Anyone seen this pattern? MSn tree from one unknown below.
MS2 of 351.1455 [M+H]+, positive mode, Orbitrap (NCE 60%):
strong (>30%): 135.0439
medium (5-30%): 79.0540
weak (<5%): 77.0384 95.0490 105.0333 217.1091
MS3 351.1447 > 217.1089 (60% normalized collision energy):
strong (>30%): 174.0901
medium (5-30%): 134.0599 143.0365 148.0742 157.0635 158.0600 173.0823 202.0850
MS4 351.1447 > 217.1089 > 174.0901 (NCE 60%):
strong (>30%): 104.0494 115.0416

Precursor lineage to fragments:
C19H19N4O3+ -(C8H6O2)-> C11H13N4O+ -(C2H3O)-> C9H10N4+
FORMULA	C19H18N4O3
SMILES	c1(OC)cccc(-c2cc(NCc3ccc4c(c3)OCO4)nc(N)n2)c1
